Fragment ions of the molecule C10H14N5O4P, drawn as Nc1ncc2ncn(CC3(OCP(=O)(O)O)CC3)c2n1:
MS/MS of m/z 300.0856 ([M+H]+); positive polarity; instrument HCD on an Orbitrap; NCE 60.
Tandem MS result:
[mz:43.0178 ab:3; mz:53.0385 ab:6; mz:64.9785 ab:19; mz:71.0490 ab:32; mz:94.0398 ab:5; mz:109.0508 ab:14; mz:112.9997 ab:11; mz:136.0618 ab:100; mz:137.0457 ab:3]
